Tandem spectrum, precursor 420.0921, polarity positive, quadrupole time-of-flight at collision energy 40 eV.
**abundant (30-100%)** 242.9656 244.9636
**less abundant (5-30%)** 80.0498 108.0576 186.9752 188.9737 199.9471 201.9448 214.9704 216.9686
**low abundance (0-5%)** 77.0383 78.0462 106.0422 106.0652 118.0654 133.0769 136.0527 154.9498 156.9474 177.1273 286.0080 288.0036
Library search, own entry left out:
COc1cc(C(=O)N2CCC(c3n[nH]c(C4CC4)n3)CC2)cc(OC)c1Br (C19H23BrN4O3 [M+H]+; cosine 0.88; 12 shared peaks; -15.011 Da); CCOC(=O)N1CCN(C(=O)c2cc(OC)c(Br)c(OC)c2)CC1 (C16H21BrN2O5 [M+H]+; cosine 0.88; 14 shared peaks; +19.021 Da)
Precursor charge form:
[M+H]+
What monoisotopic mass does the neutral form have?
419.0845
What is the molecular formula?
C19H22BrN3O3
Assign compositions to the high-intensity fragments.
242.9656 C9H8BrO3+, 214.9704 C8H8BrO2+, 186.9752 C7H8BrO+, 154.9498 C6H4Br+, 133.0769 C8H9N2+, 80.0498 C5H6N+
Translate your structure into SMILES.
COc1cc(C(=O)N2CCN(Cc3ccncc3)CC2)cc(OC)c1Br
